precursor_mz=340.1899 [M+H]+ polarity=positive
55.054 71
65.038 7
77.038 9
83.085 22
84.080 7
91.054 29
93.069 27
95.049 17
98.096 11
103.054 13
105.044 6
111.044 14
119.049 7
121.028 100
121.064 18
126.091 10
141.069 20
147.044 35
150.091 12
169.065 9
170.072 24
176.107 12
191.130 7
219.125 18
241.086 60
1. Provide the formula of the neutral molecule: C21H25NO3
2. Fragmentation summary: 241.086 C15H13O3+; 147.044 C9H7O2+; 121.028 C7H5O2+; 91.054 C7H7+; 55.054 C4H7+
3. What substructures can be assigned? amide; benzene ring; piperidine
4. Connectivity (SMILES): CC1CCN(C(=O)c2cccc(OCCOc3ccccc3)c2)CC1
5. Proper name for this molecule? 4-methyl-1-[3-(2-phenoxyethoxy)benzoyl]piperidine
6. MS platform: Orbitrap ID-X
7. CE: 60% (normalized)
